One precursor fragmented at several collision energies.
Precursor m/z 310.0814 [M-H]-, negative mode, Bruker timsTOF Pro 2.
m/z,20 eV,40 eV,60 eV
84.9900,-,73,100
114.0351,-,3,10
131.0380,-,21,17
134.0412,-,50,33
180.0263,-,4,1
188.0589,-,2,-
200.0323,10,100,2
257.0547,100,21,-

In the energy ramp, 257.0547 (C11H8F3N2O2-) starts as the base peak and 84.9900 (CF3O-) ends as it.
Q: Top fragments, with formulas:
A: 257.0547 C11H8F3N2O2-, 200.0323 C9H5F3NO-, 131.0380 C8H5NO-, 84.9900 CF3O-
Q: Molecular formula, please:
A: C14H12F3N3O2
Q: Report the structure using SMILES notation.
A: FC(F)(F)Oc1ccc2cc(C(=O)N(C)CCC#N)[nH]c2c1
